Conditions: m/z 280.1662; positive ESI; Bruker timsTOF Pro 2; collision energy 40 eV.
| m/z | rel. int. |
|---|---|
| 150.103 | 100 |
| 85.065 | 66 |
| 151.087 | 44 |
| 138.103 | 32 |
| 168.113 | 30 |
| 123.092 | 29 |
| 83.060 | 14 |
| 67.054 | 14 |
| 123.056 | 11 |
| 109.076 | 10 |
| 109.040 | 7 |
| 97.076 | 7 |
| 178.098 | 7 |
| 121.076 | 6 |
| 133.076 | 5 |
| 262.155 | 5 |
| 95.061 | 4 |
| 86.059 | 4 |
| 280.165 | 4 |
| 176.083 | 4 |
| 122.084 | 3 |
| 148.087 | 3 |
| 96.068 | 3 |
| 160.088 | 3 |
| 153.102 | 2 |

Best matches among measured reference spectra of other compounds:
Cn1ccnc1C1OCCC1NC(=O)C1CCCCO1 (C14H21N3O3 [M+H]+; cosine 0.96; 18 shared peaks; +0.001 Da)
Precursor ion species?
[M+H]+
Proposed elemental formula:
C14H21N3O3
Fragment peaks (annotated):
168.113 C8H14N3O+, 151.087 C8H11N2O+, 150.103 C8H12N3+, 138.103 C7H12N3+, 123.092 C7H11N2+, 85.065 C5H9O+, 83.060 C4H7N2+, 67.054 C5H7+
Give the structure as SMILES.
CC1CCC(C(=O)NC2CCOC2c2nccn2C)O1
